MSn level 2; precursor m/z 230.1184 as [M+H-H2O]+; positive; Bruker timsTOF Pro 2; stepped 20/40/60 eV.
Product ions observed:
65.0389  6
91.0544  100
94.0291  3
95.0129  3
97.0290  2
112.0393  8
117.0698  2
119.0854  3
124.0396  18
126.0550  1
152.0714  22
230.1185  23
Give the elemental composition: C14H17NO3
SMILES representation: O=C(O)C1CC1C(=O)NCCCc1ccccc1
